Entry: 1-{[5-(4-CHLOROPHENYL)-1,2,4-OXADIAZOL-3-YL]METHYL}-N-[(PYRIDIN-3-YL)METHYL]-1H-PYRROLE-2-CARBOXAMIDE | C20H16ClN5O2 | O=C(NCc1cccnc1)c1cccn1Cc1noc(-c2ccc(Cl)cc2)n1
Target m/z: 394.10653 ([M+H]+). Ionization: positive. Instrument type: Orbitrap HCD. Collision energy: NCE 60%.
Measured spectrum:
[65.03838,0.03]
[78.03361,0.02]
[80.04927,0.23]
[92.04926,0.39]
[94.02856,0.04]
[105.04452,0.19]
[106.02858,0.05]
[108.04424,0.04]
[109.07584,0.05]
[121.07587,0.10]
[134.02345,0.03]
[135.05513,0.06]
[138.01042,0.02]
[165.02138,1.00]
[203.03708,0.03]
[222.06647,0.03]
